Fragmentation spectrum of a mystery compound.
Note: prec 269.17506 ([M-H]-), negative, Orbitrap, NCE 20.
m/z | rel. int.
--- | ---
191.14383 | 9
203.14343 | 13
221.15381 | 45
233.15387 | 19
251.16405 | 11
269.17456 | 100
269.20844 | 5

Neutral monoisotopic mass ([M-H]-): 269.17506 + 1.0073 = 270.1823 Da
3 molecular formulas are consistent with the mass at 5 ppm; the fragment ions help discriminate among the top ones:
C16H27FS +2.2 ppm, 0%
C8H23FN6O3 +2.8 ppm, 21%
C15H26O4 -2.9 ppm, 67%
The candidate C15H26O4 wins on explained fragment intensity; error -2.9 ppm, RDBE 3.
Diagnostic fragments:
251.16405 C15H23O3-, loss of water (H2O)
233.15387 C15H21O2-, loss of two waters (H4O2)
221.15381 C14H21O2-, loss of CH4O2
203.14343 C14H19O-, loss of CH6O3
191.14383 C13H19O-, loss of C2H6O3
Natural-product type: Terpenoids; Sesquiterpenoids
Occurs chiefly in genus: Aspergillus
Output: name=12-Hydroxy-6-epi-albrassitriol; formula=C15H26O4; smiles=CC1(C)CCCC2(C)C1C(O)C=C(CO)C2(O)CO
